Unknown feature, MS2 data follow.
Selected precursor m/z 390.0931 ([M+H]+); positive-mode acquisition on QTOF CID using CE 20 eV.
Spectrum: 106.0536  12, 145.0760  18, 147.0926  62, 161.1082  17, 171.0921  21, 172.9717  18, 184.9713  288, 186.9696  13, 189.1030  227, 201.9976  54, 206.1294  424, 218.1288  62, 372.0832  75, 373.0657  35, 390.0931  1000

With [M+H]+ as the ion type, we get M = 390.0931 - 1.0073 = 389.0858.
Elemental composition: C17H20BrN5O, +1.8 ppm, RDBE 10.
Interpretation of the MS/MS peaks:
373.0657 C17H18BrN4O+, loss of ammonia (H3N)
372.0832 C17H19BrN5+, loss of water (H2O)
218.1288 C12H16N3O+, loss of C5H5BrN2
206.1294 C11H16N3O+, loss of C6H5BrN2
201.9976 C6H9BrN3+, loss of C11H12N2O
189.1030 C11H13N2O+, loss of C6H8BrN3
184.9713 C6H6BrN2+, loss of C11H15N3O
147.0926 C9H11N2+, loss of C8H10BrN3O
The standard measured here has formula C17H20BrN5O and structure c1c(Br)cnc(N)c1CNC(=O)C1C2CCC1(c1ccnn1C)C2.
